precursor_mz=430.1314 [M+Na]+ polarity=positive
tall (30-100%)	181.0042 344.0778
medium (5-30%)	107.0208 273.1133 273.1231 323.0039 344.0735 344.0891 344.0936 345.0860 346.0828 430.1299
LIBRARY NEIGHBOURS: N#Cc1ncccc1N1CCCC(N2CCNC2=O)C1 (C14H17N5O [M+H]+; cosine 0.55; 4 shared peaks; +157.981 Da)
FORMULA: C21H21N5O2S
FRAGMENTS: 344.0936 C17H15N5NaS+, 181.0042 C5H6N2NaO2S+, 107.0208 C3H4N2NaO+
GROUPS: amide; imide; urea; thioether; benzene ring
SMILES: c1cc(C)c(C)cc1-n1c(SCC(=O)N2CCNC2=O)nnc1-c1ccccc1
NAME: 1-(2-{[4-(3,4-dimethylphenyl)-5-phenyl-4H-1,2,4-triazol-3-yl]sulfanyl}acetyl)imidazolidin-2-one
INSTRUMENT: Bruker timsTOF Pro 2
COLLISION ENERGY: 40 eV
CCS: 205.2
